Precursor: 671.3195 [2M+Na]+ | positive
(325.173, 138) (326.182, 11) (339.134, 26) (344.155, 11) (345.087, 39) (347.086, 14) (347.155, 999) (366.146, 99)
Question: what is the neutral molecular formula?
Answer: C17H22F2N2O2
Question: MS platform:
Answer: Bruker timsTOF Pro 2
Question: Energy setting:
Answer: 20 eV
Question: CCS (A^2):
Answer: 253.6
